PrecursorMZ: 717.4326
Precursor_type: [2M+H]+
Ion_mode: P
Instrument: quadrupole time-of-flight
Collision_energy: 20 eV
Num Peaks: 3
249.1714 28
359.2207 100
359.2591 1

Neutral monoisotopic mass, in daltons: 358.2117
Formula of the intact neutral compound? C18H26N6O2
Main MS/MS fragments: 249.1714 C13H21N4O+
Any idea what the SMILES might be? Cc1n[nH]c(C(C)C)c1C(=O)N1CCN(C)C(c2nc(C3CC3)no2)C1
